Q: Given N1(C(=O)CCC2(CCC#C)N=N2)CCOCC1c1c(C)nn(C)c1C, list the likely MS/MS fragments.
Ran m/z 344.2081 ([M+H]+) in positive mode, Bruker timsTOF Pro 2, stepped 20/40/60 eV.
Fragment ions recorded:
above 30% of base peak: m/z 86.060 [C4H8NO+]; 153.103 [C8H13N2O+]
5-30%: m/z 77.039 [C6H5+]; 79.055 [C6H7+]; 82.065 [C5H8N+]; 91.054 [C7H7+]; 109.076 [C6H9N2+]; 111.092 [C6H11N2+]; 123.092 [C7H11N2+]; 124.099 [C7H12N2+]; 137.107 [C8H13N2+]; 164.109 [C10H14NO+]; 206.118 [C12H16NO2+]; 316.202 [C18H26N3O2+]; 344.208 [C18H26N5O2+]
below 5%: m/z 93.070 [C7H9+]
CCS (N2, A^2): 174.7
